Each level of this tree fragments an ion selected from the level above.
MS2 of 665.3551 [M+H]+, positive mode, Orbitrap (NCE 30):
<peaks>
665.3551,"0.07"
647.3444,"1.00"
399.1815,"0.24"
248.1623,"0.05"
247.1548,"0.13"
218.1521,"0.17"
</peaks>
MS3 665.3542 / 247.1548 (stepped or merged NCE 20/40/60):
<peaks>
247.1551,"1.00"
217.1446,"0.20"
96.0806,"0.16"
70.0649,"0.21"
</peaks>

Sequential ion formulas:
C37H45N8O4+, minus C24H26N4O3 gives C13H19N4O+
Formula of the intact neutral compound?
C37H44N8O4
Annotation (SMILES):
CC1CN(C2COC2)CCN1c1ccc(Nc2cc(-c3ccnc(N4CCn5c(cc6c5CC(C)(C)C6)C4=O)c3CO)cn(C)c2=O)nc1
Substance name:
Fenebrutinib
